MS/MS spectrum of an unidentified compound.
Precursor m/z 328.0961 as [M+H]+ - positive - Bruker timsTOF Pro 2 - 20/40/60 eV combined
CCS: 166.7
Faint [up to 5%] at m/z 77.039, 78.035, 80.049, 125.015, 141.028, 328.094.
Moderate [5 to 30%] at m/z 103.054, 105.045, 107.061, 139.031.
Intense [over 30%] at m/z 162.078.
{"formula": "C16H14ClN5O", "groups": "amide; benzene ring; pyridine; aryl chloride", "name": "3-(2-chlorophenyl)-N-[5-(pyridin-2-yl)-4H-1,2,4-triazol-3-yl]propanamide", "smiles": "O=C(CCc1ccccc1Cl)Nc1nnc(-c2ccccn2)[nH]1"}
